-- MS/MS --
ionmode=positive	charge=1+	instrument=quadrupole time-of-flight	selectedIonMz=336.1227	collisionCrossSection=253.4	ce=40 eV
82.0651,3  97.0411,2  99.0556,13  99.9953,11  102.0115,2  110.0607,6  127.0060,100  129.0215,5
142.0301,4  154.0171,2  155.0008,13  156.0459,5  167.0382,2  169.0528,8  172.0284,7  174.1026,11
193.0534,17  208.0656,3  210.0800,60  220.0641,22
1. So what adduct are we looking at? [M+H]+
2. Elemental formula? C15H18ClN5O2
3. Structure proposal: N(C(=O)c1nc(C)ncc1Cl)C1CCCC1Oc1cnn(C)c1
